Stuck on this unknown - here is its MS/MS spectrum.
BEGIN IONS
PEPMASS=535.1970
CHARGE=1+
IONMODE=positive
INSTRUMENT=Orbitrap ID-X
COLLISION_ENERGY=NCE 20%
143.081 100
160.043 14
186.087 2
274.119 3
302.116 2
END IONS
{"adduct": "[M+NH4]+", "formula": "C23H27N5O7S", "smiles": "CCN1CCN(C(=O)NC(C(=O)NC2C(=O)N3C2SC(C)(C)C3C(=O)O)c2ccccc2)C(=O)C1=O", "name": "piperacillin"}
